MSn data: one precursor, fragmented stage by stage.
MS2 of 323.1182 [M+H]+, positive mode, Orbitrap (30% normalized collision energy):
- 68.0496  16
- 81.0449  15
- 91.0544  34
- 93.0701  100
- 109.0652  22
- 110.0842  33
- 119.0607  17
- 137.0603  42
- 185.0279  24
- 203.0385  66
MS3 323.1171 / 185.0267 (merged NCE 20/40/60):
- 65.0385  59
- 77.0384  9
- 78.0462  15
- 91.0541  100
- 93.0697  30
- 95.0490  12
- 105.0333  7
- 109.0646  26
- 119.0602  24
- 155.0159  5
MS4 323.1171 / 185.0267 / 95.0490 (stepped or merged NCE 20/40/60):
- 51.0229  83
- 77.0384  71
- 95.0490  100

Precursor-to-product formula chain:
C14H19N4O3S+, minus C6H10N4 gives C8H9O3S+
Elemental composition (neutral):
C14H18N4O3S
Compound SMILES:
COc1ccc(C)cc1S(=O)(=O)N1CCC(n2ccnn2)C1
